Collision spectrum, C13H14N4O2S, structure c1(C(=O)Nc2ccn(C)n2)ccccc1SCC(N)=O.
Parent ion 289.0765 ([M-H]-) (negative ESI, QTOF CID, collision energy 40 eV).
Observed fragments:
mass/charge,Relative intensity (%),annotation
81.033,17,
149.006,100,C8H5OS-
184.052,3,C10H6N3O-
198.091,2,
